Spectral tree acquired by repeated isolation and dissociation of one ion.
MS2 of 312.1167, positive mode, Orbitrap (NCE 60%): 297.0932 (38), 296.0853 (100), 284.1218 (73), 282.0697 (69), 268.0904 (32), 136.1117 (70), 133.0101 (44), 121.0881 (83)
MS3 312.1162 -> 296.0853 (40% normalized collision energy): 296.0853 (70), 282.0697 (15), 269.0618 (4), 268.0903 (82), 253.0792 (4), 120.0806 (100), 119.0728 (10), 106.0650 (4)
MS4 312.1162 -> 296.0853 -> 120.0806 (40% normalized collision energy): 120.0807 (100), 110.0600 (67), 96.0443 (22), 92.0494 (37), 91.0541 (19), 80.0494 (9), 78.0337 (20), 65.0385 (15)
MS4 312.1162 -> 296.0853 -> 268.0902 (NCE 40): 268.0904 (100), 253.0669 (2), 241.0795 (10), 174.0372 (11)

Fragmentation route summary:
C17H18N3OS+ -(CH4)-> C16H14N3OS+ -(C8H4N2OS)-> C8H10N+
C17H18N3OS+ -(CH4)-> C16H14N3OS+ -(CO)-> C15H14N3S+
{"adduct": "[M+H]+", "formula": "C17H17N3OS", "name": "N-(1,3-benzothiazol-2-yl)-2-tert-butylpyridine-4-carboxamide", "smiles": "c1ccc2nc(NC(=O)c3ccnc(C(C)(C)C)c3)sc2c1"}
